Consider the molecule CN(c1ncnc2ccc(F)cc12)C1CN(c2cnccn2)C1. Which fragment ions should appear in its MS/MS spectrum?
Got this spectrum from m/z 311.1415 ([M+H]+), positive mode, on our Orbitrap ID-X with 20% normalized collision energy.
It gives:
-----
120.0554 2 = C6H6N3+
134.0710 36 = C7H8N3+
163.0665 7
163.0977 6 = C8H11N4+
178.0774 10 = C9H9FN3+
204.0931 25 = C11H11FN3+
216.0932 6 = C12H11FN3+
311.1414 100 = C16H16FN6+
-----
